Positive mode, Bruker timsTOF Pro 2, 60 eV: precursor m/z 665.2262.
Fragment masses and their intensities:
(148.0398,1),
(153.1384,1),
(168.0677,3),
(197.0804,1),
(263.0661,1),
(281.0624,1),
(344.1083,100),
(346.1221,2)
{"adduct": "[2M+Na]+", "formula": "C17H17F2NO3", "groups": "amide, benzene ring, furan, aryl fluoride", "smiles": "Cc1ccc(C(=O)NC2(c3ccc(F)cc3F)CCOCC2)o1"}
